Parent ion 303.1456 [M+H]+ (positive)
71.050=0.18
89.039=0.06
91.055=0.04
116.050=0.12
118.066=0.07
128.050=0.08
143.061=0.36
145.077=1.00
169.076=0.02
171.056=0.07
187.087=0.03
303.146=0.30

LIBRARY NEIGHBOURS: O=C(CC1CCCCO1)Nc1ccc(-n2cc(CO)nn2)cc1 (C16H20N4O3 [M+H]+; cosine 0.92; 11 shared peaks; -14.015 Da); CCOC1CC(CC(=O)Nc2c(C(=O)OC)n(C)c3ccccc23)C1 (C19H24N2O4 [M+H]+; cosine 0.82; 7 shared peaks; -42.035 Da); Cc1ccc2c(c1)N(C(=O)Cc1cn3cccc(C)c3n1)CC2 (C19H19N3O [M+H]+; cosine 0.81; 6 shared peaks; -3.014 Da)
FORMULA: C15H18N4O3
PRECURSOR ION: C15H19N4O3+
SMILES: O=C(CC1CCCO1)Nc1ccc(-n2cc(CO)nn2)cc1
INSTRUMENT: Bruker timsTOF Pro 2
COLLISION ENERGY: 20/40/60 eV combined
CCS: 181.1
